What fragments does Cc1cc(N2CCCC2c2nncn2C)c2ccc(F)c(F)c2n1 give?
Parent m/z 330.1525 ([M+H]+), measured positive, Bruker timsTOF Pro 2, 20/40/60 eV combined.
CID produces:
dominant at m/z 207.074 [C11H9F2N2+], 330.154 [C17H18F2N5+].
intermediate at m/z 136.088 [C7H10N3+], 179.054 [C10H7F2N+], 187.067 [C11H8FN2+], 206.066 [C11H8F2N2+], 247.105 [C14H13F2N2+].
Ion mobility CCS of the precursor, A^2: 172.2
